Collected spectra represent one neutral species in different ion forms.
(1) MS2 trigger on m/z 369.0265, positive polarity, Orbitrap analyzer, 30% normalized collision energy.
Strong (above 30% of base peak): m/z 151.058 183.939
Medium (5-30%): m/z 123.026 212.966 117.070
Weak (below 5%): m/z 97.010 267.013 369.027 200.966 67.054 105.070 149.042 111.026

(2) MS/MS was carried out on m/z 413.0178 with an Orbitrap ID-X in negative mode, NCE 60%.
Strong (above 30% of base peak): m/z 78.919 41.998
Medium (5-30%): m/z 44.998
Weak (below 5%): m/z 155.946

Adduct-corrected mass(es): 368.0192 from 369.0265 as [M+H]+; 368.0196 from 413.0178 as [M+HCOO]-.
formula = C15H17BrN2O2S
fragments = from the [M+H]+ precursor, 212.966 C7H6BrN2O+; 183.939 C6H3BrNO+; 151.058 C9H11S+; 123.026 C7H7S+; 97.010 C5H5S+
smiles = O=C(NCCC(CCO)c1cccs1)c1cncc(Br)c1
